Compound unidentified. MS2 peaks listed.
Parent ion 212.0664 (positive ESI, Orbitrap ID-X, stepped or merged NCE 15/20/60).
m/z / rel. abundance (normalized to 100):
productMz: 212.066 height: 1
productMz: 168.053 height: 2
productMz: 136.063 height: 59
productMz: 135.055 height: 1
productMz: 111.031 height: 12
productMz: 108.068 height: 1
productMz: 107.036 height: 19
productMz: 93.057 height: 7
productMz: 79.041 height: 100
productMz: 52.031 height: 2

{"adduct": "[M+H]+", "fragments": "136.063 C7H8N2O+; 107.036 C6H5NO+; 79.041 C5H5N+", "formula": "C8H9N3O4", "class": "Organoheterocyclic compounds > Pyridines and derivatives > Pyridinecarboxylic acids and derivatives", "smiles": "O=C(NCCO[N+](=O)[O-])c1cccnc1", "name": "Nicorandil"}
